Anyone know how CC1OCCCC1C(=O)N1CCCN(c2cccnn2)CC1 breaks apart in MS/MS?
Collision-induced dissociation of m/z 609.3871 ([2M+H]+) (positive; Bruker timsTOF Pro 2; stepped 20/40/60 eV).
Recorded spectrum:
{"data": [[81.071,2.3,"C6H9+"],[99.080,5.6,"C6H11O+"],[122.070,2.1,"C6H8N3+"],[179.132,17.3],[205.109,3.3,"C10H13N4O+"],[305.198,100.0,"C16H25N4O2+"]]}
CCS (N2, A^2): 236.7
